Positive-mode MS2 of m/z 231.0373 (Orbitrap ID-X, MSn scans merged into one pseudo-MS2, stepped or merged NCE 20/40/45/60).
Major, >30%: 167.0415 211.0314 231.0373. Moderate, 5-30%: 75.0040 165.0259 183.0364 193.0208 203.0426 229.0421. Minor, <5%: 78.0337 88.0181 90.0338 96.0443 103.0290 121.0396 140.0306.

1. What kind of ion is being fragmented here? [M+H]+
2. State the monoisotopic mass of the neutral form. 230.0303
3. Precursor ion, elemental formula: C9H6F3N2O2+
4. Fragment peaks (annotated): 211.0314 C9H5F2N2O2+; 203.0426 C8H6F3N2O+; 183.0364 C8H5F2N2O+; 167.0415 C8H5F2N2+; 165.0259 C8H3F2N2+
5. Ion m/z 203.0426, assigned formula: C8H6F3N2O+
6. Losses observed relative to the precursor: FH (hydrogen fluoride) to 211.0314, CO (carbon monoxide) to 203.0426
7. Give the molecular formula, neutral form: C9H5F3N2O2
8. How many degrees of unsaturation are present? 7
9. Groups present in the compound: carboxylic acid, pyridine, imidazole, trifluoromethyl
10. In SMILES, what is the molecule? O=C(O)c1ccc2nc(C(F)(F)F)cn2c1
